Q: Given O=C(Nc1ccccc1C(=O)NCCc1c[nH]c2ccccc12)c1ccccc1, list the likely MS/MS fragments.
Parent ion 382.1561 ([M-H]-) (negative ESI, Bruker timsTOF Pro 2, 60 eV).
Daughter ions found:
[<92.0511, 3> <143.0250, 5> <166.0661, 3> <194.0615, 12> <196.0771, 6> <221.0725, 100>]
CCS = 184.6
